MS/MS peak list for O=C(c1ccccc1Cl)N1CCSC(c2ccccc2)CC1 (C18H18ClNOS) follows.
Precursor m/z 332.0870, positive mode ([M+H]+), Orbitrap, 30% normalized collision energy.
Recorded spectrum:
[117.0703 : 74% (C9H9+), 138.9951 : 100% (C7H4ClO+), 228.0260 : 27% (C10H11ClNOS+)]
